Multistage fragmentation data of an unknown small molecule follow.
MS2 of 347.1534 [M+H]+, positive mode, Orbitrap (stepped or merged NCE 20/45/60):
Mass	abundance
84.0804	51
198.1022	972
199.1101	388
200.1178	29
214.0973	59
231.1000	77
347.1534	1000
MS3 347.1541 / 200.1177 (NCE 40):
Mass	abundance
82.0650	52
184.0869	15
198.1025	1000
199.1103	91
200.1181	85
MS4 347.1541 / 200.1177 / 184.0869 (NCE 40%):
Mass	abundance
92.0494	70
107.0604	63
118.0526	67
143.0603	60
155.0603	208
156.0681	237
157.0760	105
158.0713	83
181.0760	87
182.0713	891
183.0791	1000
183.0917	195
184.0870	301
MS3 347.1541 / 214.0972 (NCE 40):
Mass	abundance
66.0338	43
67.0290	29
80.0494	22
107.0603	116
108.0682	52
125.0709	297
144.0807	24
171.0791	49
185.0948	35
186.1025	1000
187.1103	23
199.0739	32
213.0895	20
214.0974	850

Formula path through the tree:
C17H23N4O2S+, minus C5H9NO2S gives C12H14N3+, minus CH4 gives C11H10N3+
FORMULA	C17H22N4O2S
SMILES	Cc1cc(C)nc(Nc2ccc(S(=O)(=O)N3CCCCC3)cc2)n1
